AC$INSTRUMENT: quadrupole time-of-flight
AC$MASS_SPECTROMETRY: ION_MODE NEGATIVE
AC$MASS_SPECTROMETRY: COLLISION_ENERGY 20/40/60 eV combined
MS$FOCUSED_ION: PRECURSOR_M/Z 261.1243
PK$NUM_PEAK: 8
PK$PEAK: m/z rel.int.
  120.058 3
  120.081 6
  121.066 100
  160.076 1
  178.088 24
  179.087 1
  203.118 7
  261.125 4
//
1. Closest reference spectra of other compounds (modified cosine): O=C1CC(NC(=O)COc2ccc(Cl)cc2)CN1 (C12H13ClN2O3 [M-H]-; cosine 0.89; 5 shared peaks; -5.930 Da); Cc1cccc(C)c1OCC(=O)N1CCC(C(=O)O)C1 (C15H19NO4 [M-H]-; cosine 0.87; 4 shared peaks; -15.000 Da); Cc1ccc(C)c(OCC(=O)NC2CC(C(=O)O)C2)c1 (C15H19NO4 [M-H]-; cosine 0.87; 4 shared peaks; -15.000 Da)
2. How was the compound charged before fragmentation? [M-H]-
3. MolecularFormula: C14H18N2O3
4. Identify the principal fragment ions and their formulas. 203.118 C12H15N2O-; 178.088 C10H12NO2-; 121.066 C8H9O-; 120.081 C8H10N-
5. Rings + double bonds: 7
6. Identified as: 2-(2,6-dimethylphenoxy)-N-(5-oxopyrrolidin-3-yl)acetamide
7. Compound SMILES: C1(=O)CC(NC(=O)COc2c(C)cccc2C)CN1
